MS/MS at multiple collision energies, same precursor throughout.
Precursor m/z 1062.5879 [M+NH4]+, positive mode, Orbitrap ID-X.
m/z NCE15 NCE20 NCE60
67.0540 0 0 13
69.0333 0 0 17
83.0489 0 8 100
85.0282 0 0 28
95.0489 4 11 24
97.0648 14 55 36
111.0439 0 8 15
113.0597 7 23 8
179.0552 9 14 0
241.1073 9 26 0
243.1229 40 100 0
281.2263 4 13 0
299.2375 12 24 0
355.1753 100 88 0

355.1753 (C18H27O7+) dominates at low energy and 83.0489 (C5H7O+) at high energy.
Peak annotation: 355.1753 C18H27O7+, 243.1229 C12H19O5+, 241.1073 C12H17O5+, 179.0552 C6H11O6+, 113.0597 C6H9O2+, 111.0439 C6H7O2+, 97.0648 C6H9O+, 95.0489 C6H7O+
Proposed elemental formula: C52H84O21
To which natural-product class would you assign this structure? Terpenoids > Steroids > Pregnane steroids
What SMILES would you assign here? OC1C(O)C(CO)OC(OCC2OC(OC(C)C3CCC4(O)C5CC=C6CC(OC7CC(OC)C(OC8OC(C)C(OC(=O)C(C)=CC)C(OC)C8O)C(C)O7)CCC6(C)C5CCC34C)C(O)C(O)C2O)C1O
Exam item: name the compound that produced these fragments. Hoodigoside O
